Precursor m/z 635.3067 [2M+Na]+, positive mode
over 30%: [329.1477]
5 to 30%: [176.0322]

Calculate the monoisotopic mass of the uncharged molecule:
306.1580
Molecular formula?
C16H22N2O4
Key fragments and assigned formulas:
329.1477 C16H22N2NaO4+, 176.0322 C7H7NNaO3+
Molecular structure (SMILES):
COc1ccnc(C(=O)NCC(C(=O)O)C2CCCCC2)c1
Instrument:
Bruker timsTOF Pro 2
Collision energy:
60 eV
CCS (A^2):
255.2
